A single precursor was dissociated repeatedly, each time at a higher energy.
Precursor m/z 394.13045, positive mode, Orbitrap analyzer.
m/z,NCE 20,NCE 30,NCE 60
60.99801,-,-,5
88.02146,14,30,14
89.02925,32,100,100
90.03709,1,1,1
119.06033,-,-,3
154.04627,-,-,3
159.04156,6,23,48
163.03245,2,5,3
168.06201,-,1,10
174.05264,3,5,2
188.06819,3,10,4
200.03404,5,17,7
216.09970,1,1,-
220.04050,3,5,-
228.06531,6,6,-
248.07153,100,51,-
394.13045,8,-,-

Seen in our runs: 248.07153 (C11H13F3NS+) tops the low-energy scan, 89.02925 (C3H7NS+) tops the high-energy scan.
Adduct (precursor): [M+H]+
Major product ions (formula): 248.07153 C11H13F3NS+, 168.06201 C9H8F2N+, 159.04156 C8H6F3+, 89.02925 C3H7NS+, 88.02146 C3H6NS+
What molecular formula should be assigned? C18H18F3N5S
Structure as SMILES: FC(F)(F)c1ccccc1CNCCCSc1nnnn1-c1ccccc1
